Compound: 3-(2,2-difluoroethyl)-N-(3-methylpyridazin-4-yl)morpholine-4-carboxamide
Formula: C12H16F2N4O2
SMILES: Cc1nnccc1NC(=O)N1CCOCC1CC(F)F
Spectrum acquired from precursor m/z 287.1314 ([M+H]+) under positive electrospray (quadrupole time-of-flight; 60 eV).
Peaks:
70.0295 12
81.0454 15
108.0563 15
111.0558 7
136.0510 100
